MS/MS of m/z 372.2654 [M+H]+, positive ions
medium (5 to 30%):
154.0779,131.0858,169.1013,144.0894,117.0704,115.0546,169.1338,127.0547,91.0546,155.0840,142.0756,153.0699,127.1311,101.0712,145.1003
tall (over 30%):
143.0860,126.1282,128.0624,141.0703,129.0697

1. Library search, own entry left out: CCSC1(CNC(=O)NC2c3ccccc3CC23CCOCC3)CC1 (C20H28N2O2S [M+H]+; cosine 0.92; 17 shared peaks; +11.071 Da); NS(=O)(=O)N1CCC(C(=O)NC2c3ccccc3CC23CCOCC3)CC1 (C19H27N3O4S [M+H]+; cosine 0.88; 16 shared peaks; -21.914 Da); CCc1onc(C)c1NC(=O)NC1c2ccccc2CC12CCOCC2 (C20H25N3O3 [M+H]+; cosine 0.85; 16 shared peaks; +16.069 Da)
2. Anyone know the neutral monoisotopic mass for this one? 371.2573
3. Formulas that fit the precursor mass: C14H35ClFN7O (+1.5 ppm), C22H33N3O2 (+2.3 ppm), C15H30FN9O (+6.4 ppm); 22 CHNOPSFCl formulas within 10 ppm
4. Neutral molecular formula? C22H33N3O2
5. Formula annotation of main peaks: 154.0779 C12H10+, 143.0860 C11H11+, 141.0703 C11H9+, 128.0624 C10H8+, 126.1282 C8H16N+
6. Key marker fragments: 91.0546 = benzyl/tropylium
7. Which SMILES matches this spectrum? CC(CN1CCCCC1)NC(=O)NC1c2ccccc2CC12CCOCC2
8. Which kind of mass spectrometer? Bruker timsTOF Pro 2
9. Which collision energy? 60 eV
10. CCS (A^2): 194.2
